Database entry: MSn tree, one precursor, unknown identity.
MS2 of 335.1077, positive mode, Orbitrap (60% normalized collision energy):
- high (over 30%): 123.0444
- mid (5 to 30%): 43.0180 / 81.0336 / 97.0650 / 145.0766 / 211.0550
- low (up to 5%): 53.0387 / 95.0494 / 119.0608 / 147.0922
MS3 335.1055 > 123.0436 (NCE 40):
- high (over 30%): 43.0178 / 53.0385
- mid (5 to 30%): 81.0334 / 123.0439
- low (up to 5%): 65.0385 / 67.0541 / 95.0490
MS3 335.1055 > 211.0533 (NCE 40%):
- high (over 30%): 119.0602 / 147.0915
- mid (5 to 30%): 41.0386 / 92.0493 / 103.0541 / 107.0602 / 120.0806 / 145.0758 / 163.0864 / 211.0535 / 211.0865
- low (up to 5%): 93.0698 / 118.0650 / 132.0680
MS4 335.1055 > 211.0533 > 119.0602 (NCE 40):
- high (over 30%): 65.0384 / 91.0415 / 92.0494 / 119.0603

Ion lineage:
C16H19N2O4S+ -(C9H12N2O2S)-> C7H7O2+
C16H19N2O4S+ -(C7H8O2)-> C9H11N2O2S+ -(C2H4O2S)-> C7H7N2+
Adduct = [M+H]+
Formula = C16H18N2O4S
Smiles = Cc1cc(C(=O)Nc2ccc(N3CCCS3(=O)=O)cc2)c(C)o1
